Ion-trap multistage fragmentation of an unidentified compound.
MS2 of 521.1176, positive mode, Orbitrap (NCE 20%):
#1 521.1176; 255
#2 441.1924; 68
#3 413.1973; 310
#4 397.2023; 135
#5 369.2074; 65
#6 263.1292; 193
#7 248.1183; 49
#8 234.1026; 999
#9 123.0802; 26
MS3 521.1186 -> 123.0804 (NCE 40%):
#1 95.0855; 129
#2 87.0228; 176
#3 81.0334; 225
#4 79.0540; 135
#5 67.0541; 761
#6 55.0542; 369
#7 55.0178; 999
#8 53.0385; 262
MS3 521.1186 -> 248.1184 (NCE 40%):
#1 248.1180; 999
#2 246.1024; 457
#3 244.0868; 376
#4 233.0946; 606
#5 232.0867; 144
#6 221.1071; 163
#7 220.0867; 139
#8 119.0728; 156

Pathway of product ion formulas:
C26H26BrN4O3+ -(C18H15BrN4O2)-> C8H11O+
C26H26BrN4O3+ -(C10H12BrNO3)-> C16H14N3+
adduct	[M+H]+
formula	C26H25BrN4O3
smiles	c1cc2ccncc2c(Nc2ccc(CC(NC3=C(Br)C(=O)C34CCCCC4)C(=O)O)cc2)n1
name	Zaurategrast
